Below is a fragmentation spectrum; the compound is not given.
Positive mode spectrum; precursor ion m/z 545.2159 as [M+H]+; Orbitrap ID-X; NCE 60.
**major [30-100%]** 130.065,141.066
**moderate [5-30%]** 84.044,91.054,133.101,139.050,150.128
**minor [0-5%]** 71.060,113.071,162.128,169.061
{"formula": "C26H33N4O7P", "name": "BRCA1-IN-2", "smiles": "O=C(CNC(=O)C(COP(=O)(O)O)NC(=O)CCc1c[nH]c2ccccc12)NCCCCc1ccccc1"}
